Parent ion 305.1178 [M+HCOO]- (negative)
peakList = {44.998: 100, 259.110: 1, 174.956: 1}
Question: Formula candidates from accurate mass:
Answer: C11H20N2O3S (+0.5 ppm), C12H13FN6 (+3.9 ppm), C6H15F3N6O2 (-4.8 ppm); 9 CHNOPSFCl formulas within 5 ppm
Question: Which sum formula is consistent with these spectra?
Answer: C11H20N2O3S
Question: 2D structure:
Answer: C1CCC(CS(C)(=O)=O)CN1C(=O)NC1CC1
Question: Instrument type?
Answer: Orbitrap ID-X
Question: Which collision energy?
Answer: stepped or merged NCE 15/20/60
